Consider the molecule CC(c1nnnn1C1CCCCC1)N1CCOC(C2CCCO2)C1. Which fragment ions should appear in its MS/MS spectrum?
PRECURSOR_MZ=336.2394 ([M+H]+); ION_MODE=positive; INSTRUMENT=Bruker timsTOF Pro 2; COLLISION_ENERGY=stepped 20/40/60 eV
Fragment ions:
mz,intensity,formula
71.050,8,C4H7O+
100.076,3,C5H10NO+
114.092,11,C6H12NO+
184.134,100,C10H18NO2+
